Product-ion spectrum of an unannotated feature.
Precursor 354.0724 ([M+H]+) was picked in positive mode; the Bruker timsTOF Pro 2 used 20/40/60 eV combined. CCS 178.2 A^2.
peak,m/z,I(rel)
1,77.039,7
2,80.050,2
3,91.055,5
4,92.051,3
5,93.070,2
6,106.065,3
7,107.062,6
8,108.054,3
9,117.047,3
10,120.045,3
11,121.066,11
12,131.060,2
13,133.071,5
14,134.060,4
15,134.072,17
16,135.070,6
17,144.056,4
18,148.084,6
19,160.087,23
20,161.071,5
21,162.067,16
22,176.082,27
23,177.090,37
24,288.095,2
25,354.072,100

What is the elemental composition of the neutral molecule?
C15H13F2N3O3S
Identify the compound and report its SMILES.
Cc1ccc(-c2n[nH]c(NS(=O)(=O)c3cc(F)ccc3F)c2C)o1
